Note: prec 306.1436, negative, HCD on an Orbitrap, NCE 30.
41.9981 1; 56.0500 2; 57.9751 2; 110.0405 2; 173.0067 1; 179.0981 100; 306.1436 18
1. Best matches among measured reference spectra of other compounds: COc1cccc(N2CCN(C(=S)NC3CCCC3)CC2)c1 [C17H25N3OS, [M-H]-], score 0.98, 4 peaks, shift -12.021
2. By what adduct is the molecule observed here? [M-H]-
3. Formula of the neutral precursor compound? C16H22FN3S
4. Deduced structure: Fc1ccc(N2CCN(C(=S)NC3CCCC3)CC2)cc1
5. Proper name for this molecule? N-cyclopentyl-4-(4-fluorophenyl)piperazine-1-carbothioamide
